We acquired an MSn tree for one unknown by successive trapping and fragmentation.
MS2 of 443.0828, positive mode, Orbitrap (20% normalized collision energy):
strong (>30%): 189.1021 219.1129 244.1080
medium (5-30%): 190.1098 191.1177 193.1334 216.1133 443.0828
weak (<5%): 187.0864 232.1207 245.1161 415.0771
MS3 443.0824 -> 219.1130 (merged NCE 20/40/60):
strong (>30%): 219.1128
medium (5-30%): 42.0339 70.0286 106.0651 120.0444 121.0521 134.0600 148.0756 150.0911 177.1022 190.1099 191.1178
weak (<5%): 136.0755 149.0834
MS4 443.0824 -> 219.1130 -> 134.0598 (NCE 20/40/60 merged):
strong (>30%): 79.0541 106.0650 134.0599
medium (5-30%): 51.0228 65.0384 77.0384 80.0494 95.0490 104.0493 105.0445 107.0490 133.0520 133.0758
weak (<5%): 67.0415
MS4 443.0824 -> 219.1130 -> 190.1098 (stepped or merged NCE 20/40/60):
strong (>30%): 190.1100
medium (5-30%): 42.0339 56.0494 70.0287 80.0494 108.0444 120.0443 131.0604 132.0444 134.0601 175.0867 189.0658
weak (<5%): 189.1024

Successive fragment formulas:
C19H20BrN6O2+ -(C7H5BrN4)-> C12H15N2O2+ -(C4H7NO)-> C8H8NO+
C19H20BrN6O2+ -(C7H5BrN4)-> C12H15N2O2+ -(CHO)-> C11H14N2O+
{"adduct": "[M+H]+", "formula": "C19H19BrN6O2", "smiles": "n1c(C(=O)N2CCN(c3ccccc3OC)CC2)nnn1-c1ccc(Br)cc1"}
